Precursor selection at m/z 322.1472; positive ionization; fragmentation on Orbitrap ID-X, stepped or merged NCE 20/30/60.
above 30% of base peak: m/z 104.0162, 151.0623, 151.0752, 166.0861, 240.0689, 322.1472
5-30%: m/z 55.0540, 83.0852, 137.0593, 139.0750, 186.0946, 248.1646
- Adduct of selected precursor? [M+H]+
- Mass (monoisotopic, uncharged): 321.1399
- Composition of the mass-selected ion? C17H24NO3S+
- Peak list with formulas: 248.1646 C15H22NO2+; 240.0689 C11H14NO3S+; 186.0946 C9H16NOS+; 166.0861 C9H12NO2+; 151.0752 C9H11O2+; 137.0593 C8H9O2+; 104.0162 C3H6NOS+; 55.0540 C4H7+
- m/z 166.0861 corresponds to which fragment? C9H12NO2+
- What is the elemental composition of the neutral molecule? C17H23NO3S
- What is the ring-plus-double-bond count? 7
- Which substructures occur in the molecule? lactam; methoxy; thioether; benzene ring
- Report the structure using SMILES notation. COc1ccc(OC)c(C2SCC(=O)N2C2CCCCC2)c1
